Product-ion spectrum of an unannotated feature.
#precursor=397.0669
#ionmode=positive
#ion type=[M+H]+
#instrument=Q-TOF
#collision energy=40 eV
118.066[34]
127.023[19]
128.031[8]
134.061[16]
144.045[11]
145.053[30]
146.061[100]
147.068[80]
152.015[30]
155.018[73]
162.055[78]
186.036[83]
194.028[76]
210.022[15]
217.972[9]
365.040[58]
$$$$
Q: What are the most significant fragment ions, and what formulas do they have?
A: 365.040 C16H11F2N2O4S+, 210.022 C9H8NO3S+, 186.036 C8H6F2NO2+, 152.015 C7H3FNO2+, 147.068 C9H9NO+, 145.053 C9H7NO+, 134.061 C8H8NO+, 118.066 C8H8N+
Q: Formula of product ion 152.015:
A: C7H3FNO2+
Q: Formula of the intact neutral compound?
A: C17H14F2N2O5S
Q: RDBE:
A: 11
Q: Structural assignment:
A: COC(=O)c1cc(NS(=O)(=O)c2ccc3c(c2)CCC(=O)N3)c(F)cc1F
